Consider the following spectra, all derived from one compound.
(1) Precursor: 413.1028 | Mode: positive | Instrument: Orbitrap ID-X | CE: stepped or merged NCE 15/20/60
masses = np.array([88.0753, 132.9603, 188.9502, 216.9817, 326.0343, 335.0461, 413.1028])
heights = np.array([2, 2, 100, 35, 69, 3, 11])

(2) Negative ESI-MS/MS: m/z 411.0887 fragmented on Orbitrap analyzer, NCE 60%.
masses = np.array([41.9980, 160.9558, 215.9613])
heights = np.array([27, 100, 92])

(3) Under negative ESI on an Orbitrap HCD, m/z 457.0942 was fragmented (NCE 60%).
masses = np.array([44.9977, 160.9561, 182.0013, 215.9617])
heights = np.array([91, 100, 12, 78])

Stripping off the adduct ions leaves 412.0955 from 413.1028 as [M+H]+; 412.0960 from 411.0887 as [M-H]-; 412.0960 from 457.0942 as [M+HCOO]-.
Formula: C19H22Cl2N2O4
Fragments: from the [M+HCOO]- precursor, 215.9617 C8H4Cl2NO2-, 182.0013 C8H5ClNO2-, 160.9561 C6H3Cl2O-
Name: 3,5-dichloro-4-ethoxy-N-[2-(furan-2-yl)-2-(morpholin-4-yl)ethyl]benzamide
Smiles: CCOc1c(Cl)cc(C(=O)NCC(c2ccco2)N2CCOCC2)cc1Cl
